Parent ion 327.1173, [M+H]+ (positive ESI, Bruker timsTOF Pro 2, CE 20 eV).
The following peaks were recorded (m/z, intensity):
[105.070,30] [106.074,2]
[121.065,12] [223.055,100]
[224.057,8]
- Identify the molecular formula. C18H18N2O2S
- Key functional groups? methoxy; thioether; benzene ring
- Elucidated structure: COc1ccccc1Cc1nnc(SC(C)c2ccccc2)o1
